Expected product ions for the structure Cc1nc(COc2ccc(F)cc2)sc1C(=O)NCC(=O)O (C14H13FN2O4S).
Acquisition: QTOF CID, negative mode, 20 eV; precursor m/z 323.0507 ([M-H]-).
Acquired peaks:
s (>30%) | 111.025 [C6H4FO-] 167.028 [C7H7N2OS-] 323.051 [C14H12FN2O4S-]
m (5-30%) | 100.004 [C3H2NO3-] 150.037 168.037 212.025 [C8H8N2O3S-] 222.040 [C11H9FNOS-]
w (<5%) | 150.032
